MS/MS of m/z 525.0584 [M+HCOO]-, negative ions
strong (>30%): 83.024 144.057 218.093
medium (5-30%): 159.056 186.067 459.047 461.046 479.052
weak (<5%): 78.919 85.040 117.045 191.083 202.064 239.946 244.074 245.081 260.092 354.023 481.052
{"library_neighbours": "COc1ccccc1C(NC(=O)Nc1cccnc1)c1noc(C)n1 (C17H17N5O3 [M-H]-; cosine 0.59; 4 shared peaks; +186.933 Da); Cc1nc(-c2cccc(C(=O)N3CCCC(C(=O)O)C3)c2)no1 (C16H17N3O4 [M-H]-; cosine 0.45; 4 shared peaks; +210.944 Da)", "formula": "C20H19BrF2N4O3", "smiles": "COc1ccccc1C(NC(=O)NC(c1ccc(Br)cc1)C(F)F)c1noc(C)n1", "name": "1-[(1R)-1-(4-bromophenyl)-2,2-difluoroethyl]-3-[(2-methoxyphenyl)(5-methyl-1,2,4-oxadiazol-3-yl)methyl]urea", "instrument": "Bruker timsTOF Pro 2", "collision_energy": "stepped 20/40/60 eV", "ccs": "213.5"}
